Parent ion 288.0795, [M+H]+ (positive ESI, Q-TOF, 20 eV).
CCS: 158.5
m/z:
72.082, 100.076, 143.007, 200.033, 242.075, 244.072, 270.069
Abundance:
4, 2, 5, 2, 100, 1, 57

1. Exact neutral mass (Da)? 287.0724
2. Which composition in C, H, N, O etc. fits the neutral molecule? C13H15ClFNO3
3. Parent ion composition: C13H16ClFNO3+
4. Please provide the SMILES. CC(C)(CNC(=O)Cc1c(F)cccc1Cl)C(=O)O
